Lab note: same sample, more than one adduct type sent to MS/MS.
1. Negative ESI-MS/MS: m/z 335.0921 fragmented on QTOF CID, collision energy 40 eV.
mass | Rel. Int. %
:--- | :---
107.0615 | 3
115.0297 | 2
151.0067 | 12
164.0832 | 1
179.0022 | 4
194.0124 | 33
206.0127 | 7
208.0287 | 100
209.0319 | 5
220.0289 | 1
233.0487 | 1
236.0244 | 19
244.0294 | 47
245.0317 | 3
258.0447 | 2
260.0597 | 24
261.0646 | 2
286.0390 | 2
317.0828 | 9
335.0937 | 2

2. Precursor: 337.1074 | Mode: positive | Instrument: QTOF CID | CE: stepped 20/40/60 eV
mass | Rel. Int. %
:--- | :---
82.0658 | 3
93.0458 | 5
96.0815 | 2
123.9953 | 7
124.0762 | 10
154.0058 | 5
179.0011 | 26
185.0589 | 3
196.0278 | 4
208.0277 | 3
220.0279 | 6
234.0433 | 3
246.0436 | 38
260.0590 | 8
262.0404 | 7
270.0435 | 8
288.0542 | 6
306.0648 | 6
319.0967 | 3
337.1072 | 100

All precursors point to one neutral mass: 336.0994 from 335.0921 as [M-H]-; 336.1001 from 337.1074 as [M+H]+.
1. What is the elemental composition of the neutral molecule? C15H17ClN4O3
2. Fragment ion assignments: from the [M+H]+ precursor, 270.0435 C14H9ClN3O+, 260.0590 C13H11ClN3O+, 246.0436 C12H9ClN3O+, 179.0011 C8H4ClN2O+, 124.0762 C7H10NO+
3. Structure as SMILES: C1C(O)C(CC(=O)NC)CN1c1nc(O)c2ccc(Cl)cc2n1
